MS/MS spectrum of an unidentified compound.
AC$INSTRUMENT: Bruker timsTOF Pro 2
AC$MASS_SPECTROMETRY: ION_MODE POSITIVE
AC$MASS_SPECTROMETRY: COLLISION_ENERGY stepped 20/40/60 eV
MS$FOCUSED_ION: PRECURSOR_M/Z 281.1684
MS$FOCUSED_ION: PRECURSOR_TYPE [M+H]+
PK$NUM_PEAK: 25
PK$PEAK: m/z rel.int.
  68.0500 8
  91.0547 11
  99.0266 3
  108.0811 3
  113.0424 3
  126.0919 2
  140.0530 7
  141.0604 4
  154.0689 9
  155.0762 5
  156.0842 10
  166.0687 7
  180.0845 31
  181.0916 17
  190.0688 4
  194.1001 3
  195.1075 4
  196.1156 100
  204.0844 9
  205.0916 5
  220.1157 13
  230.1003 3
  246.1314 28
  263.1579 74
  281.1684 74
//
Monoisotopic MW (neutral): 280.1609. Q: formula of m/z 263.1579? C15H23N2S+. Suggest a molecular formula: C15H24N2OS. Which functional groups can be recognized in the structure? alcohol, secondary amine, piperidine, pyrrolidine, thiazole. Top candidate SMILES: CC(C)(C)c1csc(CC2(O)CC3CCC(C2)N3)n1.
